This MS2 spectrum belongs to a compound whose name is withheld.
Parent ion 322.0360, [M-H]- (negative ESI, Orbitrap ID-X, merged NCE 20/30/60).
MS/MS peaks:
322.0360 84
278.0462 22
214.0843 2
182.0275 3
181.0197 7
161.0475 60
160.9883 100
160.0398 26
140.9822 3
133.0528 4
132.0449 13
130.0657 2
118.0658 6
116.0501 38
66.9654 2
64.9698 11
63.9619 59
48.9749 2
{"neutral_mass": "323.0439", "precursor_ion": "C12H11F3NO4S-", "fragments": "278.0462 C11H11F3NO2S-; 161.0475 C9H7NO2-; 160.0398 C9H6NO2-; 132.0449 C8H6NO-; 118.0658 C8H8N-; 116.0501 C8H6N-; 64.9698 HO2S-; 63.9619 O2S-", "formula": "C12H12F3NO4S", "groups": "carboxylic acid; aniline nitrogen; sulfonamide; benzene ring; trifluoromethyl", "smiles": "N1(S(=O)(=O)CCC(F)(F)F)CCc2cc(C(=O)O)ccc21"}
